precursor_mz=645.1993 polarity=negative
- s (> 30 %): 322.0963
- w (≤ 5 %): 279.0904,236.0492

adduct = [2M-H]-
neutral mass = 323.1037
formula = C15H18ClN3O3
precursor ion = C30H35Cl2N6O6-
fragments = 322.0963 C15H17ClN3O3-, 279.0904 C14H16ClN2O2-
smiles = O=C(c1cc(Cl)ccc1O)N1CCC(N2CCNC2=O)CC1
instrument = Bruker timsTOF Pro 2
collision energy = 20/40/60 eV combined
ccs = 241.6
